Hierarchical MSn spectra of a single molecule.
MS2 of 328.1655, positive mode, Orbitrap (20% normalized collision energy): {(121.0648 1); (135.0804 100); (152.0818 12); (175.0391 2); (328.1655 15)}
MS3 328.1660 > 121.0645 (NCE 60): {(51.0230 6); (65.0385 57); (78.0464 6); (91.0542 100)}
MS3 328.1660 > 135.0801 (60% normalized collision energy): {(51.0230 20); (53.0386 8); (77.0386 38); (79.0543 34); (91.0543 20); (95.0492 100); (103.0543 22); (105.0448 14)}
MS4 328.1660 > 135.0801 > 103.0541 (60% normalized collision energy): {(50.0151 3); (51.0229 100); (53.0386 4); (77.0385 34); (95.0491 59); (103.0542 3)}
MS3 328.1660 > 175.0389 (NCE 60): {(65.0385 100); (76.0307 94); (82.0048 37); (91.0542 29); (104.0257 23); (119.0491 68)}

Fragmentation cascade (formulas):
C18H22N3O3+ -(C10H13N3O2)-> C8H9O+
C18H22N3O3+ -(C9H11N3O2)-> C9H11O+ -(CH4O)-> C8H7+
Question: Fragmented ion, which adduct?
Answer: [M+H]+
Question: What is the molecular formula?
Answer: C18H21N3O3
Question: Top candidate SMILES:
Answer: CCCc1nc(-c2noc(CC(C)c3ccccc3OC)n2)co1
